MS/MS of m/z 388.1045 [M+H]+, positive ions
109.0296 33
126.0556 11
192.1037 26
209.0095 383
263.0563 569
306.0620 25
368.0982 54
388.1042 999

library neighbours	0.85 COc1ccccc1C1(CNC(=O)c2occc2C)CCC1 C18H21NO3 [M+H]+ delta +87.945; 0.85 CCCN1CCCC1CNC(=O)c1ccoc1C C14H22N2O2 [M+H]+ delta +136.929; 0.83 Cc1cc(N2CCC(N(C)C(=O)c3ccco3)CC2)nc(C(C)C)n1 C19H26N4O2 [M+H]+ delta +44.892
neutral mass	387.0961
formula	C17H17ClF3N3O2
fragments	368.0982 C17H17ClF2N3O2+; 263.0563 C11H11ClF3N2+; 209.0095 C7H5ClF3N2+; 109.0296 C6H5O2+
smiles	Cc1ccc(C(=O)NC2CCN(c3ncc(C(F)(F)F)cc3Cl)CC2)o1
instrument	Bruker timsTOF Pro 2
collision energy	20 eV
ccs	185.9
